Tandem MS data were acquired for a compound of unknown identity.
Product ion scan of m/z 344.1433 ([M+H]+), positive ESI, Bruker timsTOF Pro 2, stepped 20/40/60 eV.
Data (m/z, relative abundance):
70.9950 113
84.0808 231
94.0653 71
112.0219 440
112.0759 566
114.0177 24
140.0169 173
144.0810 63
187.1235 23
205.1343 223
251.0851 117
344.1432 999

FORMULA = C18H21N3O2S
SMILES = Cc1nc(CC(=O)N2CCC(C(=O)Nc3ccccc3)CC2)cs1
NAME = 1-[2-(2-methyl-1,3-thiazol-4-yl)acetyl]-N-phenylpiperidine-4-carboxamide
